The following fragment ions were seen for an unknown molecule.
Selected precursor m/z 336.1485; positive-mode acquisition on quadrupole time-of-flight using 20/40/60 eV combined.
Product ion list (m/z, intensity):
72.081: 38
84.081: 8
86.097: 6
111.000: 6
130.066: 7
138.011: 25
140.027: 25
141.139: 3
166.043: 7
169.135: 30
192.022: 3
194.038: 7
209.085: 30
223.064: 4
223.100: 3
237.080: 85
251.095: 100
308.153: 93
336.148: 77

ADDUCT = [M+H]+
FORMULA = C17H22ClN3O2
NAME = 4-[1-(2-chlorophenyl)-2-oxopyrrolidin-3-yl]-1-ethyl-1,4-diazepan-2-one
SMILES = CCN1CCCN(C2CCN(c3ccccc3Cl)C2=O)CC1=O
